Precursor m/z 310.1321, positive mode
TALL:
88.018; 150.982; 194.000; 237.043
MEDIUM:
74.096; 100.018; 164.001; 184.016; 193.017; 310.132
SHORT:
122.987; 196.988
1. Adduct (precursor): [M+H]+
2. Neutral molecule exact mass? 309.1244
3. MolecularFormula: C15H20ClN3O2
4. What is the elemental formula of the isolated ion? C15H21ClN3O2+
5. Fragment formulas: 237.043 C11H10ClN2O2+, 194.000 C9H5ClNO2+, 193.017 C9H6ClN2O+, 184.016 C8H7ClNO2+, 150.982 C7H2ClNO+, 122.987 C6H2ClN+, 100.018 C7H2N+, 74.096 C4H12N+
6. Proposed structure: CCN(CC)CCNC(=O)c1cc(C#N)c(Cl)cc1OC
7. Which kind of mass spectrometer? Orbitrap ID-X, MSn scans merged into one pseudo-MS2
8. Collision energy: merged NCE 20/30/40/60
